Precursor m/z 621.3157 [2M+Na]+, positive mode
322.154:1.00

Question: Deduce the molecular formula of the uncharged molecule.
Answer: C17H21N3O2
Question: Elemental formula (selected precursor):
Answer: C34H42N6NaO4+
Question: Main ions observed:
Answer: 322.154 C17H21N3NaO2+
Question: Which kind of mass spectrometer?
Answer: Bruker timsTOF Pro 2
Question: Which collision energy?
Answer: stepped 20/40/60 eV
Question: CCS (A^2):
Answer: 254.2
